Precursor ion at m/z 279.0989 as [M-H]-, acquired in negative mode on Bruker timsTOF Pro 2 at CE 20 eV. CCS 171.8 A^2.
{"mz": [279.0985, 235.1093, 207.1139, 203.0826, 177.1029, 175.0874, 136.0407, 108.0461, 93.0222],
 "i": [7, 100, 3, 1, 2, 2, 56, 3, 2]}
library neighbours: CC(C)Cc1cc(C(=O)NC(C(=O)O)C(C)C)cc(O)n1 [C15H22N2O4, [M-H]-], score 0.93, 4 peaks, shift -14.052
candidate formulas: C19H14F2 (-0.6 ppm), C13H16N2O5 (+0.9 ppm), C16H21ClS (+3.3 ppm), C8H17ClN6O3 (+4.0 ppm); 26 CHNOPSFCl formulas within 10 ppm
formula: C13H16N2O5
precursor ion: C13H15N2O5-
smiles: c1ccc(C(=O)NC(CCC)C(=O)O)nc1C(=O)OC
